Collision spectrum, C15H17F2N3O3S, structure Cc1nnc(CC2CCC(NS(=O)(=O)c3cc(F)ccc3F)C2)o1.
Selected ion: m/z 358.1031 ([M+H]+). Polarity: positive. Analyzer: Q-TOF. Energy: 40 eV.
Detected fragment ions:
Ion m/z,height,label
67.055,5,C5H7+
81.071,5,C6H9+
99.056,96,C4H7N2O+
113.021,3,C6H3F2+
123.092,3,
164.027,57,
165.103,100,C9H13N2O+
176.982,11,C6H3F2O2S+
Ion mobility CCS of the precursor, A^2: 175.2
